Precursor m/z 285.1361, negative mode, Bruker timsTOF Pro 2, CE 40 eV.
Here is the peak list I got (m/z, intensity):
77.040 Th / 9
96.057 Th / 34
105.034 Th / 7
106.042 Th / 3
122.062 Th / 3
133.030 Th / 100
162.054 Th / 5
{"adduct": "[M-H]-", "formula": "C15H18N4O2", "groups": "amide; phenol; benzene ring", "smiles": "Cc1nc(C)n(C2CN(C(=O)Cc3ccccc3O)C2)n1"}
